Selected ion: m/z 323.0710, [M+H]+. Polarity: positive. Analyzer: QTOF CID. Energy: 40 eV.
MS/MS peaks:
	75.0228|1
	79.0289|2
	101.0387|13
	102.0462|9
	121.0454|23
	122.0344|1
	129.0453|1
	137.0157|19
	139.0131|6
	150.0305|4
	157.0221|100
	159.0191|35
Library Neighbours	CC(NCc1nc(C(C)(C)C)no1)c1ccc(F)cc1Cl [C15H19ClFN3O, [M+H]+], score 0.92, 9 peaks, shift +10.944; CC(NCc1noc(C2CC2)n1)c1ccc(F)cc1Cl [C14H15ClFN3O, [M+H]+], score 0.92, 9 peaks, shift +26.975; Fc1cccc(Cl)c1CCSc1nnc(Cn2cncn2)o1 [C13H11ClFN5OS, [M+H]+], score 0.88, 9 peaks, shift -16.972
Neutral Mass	322.0633
Formula	C14H12ClFN4O2
Smiles	NC(=O)c1nccnc1C(=O)NCCc1ccc(F)cc1Cl
Name	N2-[2-(2-chloro-4-fluorophenyl)ethyl]pyrazine-2,3-dicarboxamide
